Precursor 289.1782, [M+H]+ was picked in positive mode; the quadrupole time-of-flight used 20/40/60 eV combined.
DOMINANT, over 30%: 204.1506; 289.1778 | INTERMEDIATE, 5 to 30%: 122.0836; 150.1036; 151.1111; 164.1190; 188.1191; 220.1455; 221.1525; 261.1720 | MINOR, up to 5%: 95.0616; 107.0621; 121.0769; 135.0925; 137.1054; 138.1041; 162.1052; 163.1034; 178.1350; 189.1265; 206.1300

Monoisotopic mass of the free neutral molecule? 288.1699
From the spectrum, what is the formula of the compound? C14H20N6O
Identify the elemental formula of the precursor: C14H21N6O+
SMILES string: CC(C)c1nccc(N2CCC(O)(Cn3ccnn3)C2)n1
What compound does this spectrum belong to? 1-[2-(propan-2-yl)pyrimidin-4-yl]-3-[(1H-1,2,3-triazol-1-yl)methyl]pyrrolidin-3-ol
